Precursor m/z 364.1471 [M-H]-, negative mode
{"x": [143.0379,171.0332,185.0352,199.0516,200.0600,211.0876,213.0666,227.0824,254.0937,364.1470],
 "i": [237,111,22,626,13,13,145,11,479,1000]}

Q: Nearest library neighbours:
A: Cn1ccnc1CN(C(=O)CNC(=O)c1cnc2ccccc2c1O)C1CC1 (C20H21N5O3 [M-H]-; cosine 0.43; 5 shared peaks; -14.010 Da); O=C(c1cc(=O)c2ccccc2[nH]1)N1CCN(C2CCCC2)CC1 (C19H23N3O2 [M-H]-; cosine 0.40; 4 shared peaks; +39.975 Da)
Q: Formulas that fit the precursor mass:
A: C14H25F5NO2P (+0.2 ppm), C21H20FN3O2 (+1.2 ppm), C15H26Cl2FN5 (-1.5 ppm), C11H26F2N3O6P (+4.5 ppm); 75 CHNOPSFCl formulas within 10 ppm
Q: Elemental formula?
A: C21H20FN3O2
Q: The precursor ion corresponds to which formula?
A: C21H19FN3O2-
Q: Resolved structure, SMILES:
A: O=C(c1c[nH]c(=O)c2ccccc12)N1CCNC(Cc2ccc(F)cc2)C1
Q: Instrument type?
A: Bruker timsTOF Pro 2
Q: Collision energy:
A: 40 eV
Q: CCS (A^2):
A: 188.2
